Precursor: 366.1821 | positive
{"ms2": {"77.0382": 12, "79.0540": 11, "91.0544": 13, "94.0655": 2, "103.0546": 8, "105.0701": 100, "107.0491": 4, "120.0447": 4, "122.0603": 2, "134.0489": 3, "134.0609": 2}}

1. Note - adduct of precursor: [M+H]+
2. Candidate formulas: C14H23N9OS (+0.5 ppm), C21H23N3O3 (+2.4 ppm), C19H20FN7 (-4.4 ppm), C14H28FN5OS2 (+7.9 ppm), C15H28ClN3O5 (+8.4 ppm); 54 CHNOPSFCl formulas within 10 ppm
3. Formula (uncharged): C21H23N3O3
4. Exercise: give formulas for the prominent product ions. 105.0701 C8H9+; 91.0544 C7H7+; 77.0382 C6H5+
5. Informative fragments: 91.0544 = benzyl/tropylium, 77.0382 = phenyl
6. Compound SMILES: C(C)(NC(=O)CC(C)c1ccccc1)c1nc(-c2ccccc2OC)no1
7. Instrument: Bruker timsTOF Pro 2
8. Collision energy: 60 eV
9. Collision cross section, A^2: 180.3
